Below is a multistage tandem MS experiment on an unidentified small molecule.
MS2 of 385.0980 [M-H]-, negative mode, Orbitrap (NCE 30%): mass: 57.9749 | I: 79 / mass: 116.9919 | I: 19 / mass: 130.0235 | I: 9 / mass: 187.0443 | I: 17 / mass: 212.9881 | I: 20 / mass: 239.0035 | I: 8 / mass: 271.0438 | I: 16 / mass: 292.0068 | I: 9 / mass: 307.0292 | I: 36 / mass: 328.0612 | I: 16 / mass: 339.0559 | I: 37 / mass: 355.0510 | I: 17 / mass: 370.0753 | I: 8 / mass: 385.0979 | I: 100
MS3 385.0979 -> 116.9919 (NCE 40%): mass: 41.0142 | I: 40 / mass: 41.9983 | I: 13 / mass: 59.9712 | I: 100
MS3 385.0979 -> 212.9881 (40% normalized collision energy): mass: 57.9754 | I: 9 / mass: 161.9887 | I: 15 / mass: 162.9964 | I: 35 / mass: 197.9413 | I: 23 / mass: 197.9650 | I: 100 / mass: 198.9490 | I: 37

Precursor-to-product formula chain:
C17H22ClN2O4S- -(C9H16O3)-> C8H6ClN2OS-
Formula: C17H23ClN2O4S
Smiles: CCOC(=O)C1CCN(C(=S)Nc2cc(OC)c(Cl)cc2OC)CC1
